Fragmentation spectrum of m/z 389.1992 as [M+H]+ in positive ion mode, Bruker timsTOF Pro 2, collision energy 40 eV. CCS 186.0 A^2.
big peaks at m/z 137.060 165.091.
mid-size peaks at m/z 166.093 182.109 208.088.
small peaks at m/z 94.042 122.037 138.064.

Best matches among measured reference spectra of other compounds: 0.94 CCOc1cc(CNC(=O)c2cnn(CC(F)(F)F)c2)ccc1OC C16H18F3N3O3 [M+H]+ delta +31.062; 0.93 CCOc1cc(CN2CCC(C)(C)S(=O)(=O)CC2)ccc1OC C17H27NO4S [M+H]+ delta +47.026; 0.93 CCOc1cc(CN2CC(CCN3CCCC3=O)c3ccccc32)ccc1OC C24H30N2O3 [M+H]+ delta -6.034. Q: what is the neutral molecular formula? C20H25FN4O3. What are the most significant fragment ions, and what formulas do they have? 208.088 C10H11FN3O+, 182.109 C9H13FN3+, 165.091 C10H13O2+, 137.060 C8H9O2+. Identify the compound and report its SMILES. CCOc1cc(CNC(=O)NC2CCN(c3ncccc3F)C2)ccc1OC. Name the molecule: 1-[(3-ethoxy-4-methoxyphenyl)methyl]-3-[1-(3-fluoropyridin-2-yl)pyrrolidin-3-yl]urea.
